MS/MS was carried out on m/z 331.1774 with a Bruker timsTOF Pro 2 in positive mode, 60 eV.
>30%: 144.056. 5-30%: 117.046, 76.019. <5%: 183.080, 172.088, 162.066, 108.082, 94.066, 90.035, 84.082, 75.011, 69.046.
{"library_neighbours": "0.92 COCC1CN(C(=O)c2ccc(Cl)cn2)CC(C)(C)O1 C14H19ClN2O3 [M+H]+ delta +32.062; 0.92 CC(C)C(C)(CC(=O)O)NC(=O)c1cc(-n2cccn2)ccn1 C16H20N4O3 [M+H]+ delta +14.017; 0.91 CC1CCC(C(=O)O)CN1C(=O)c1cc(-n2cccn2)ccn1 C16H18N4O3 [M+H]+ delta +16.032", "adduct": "[M+H]+", "candidate_formulas": "C9H24ClFN8O2 (+2.0 ppm), C15H27N2O4P (-2.2 ppm), C17H22N4O3 (+2.8 ppm), C13H27FO8 (+3.4 ppm), C13H28ClFN2O4 (-6.2 ppm); 37 CHNOPSFCl formulas within 10 ppm", "formula": "C17H22N4O3", "smiles": "COCC1CN(C(=O)c2cc(-n3cccn3)ccn2)CC(C)(C)O1"}
